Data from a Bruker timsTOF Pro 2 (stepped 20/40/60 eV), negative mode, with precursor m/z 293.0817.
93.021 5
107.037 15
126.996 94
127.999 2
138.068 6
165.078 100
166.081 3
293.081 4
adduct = [M-H]-
candidate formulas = C13H15ClN4O2 (+2.1 ppm), C11H20ClN2O3P (-3.5 ppm), C10H19Cl2F3N2 (+4.2 ppm); 48 CHNOPSFCl formulas within 10 ppm
formula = C13H15ClN4O2
precursor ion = C13H14ClN4O2-
fragments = 165.078 C7H9N4O-, 138.068 C6H8N3O-, 126.996 C6H4ClO-, 107.037 C4H3N4-, 93.021 C3HN4-
smiles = O(c1ccccc1Cl)C(CC)CNC(=O)c1c[nH]nn1
